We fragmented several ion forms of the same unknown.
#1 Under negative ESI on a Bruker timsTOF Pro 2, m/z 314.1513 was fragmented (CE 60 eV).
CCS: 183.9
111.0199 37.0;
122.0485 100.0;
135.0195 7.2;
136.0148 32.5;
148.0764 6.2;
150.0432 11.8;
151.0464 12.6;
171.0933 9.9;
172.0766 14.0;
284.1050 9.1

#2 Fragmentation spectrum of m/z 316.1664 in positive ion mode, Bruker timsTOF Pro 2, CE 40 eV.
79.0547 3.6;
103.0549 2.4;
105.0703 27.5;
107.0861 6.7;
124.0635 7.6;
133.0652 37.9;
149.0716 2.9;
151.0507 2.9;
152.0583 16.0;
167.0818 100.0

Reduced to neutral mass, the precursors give 315.1586 from 314.1513 as [M-H]-, 315.1591 from 316.1664 as [M+H]+.
- Which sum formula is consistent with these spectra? C17H21N3O3
- Write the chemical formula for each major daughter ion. from the [M+H]+ precursor, 167.0818 C8H11N2O2+; 152.0583 C7H8N2O2+; 133.0652 C9H9O+; 124.0635 C6H8N2O+; 105.0703 C8H9+
- Output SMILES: COc1cnc(C(C)(C)NC(=O)c2cc(C)cc(C)c2)[nH]c1=O
